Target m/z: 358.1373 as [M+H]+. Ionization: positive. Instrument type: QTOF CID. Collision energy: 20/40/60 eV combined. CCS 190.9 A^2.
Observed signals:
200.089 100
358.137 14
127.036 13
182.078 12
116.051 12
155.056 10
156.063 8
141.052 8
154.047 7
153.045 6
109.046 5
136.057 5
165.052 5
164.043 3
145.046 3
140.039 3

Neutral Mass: 357.1289
Precursor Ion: C19H18F2N3O2+
Fragments: 200.089 C10H12F2NO+; 182.078 C10H10F2N+; 156.063 C8H8F2N+; 155.056 C8H7F2N+; 154.047 C8H6F2N+; 153.045 C10H5N2+; 141.052 C8H7F2+; 127.036 C7H5F2+
Formula: C19H17F2N3O2
Name: N-[(4-cyanophenyl)methyl]-2-(3,4-difluorophenyl)morpholine-4-carboxamide
Smiles: N#Cc1ccc(CNC(=O)N2CCOC(c3ccc(F)c(F)c3)C2)cc1
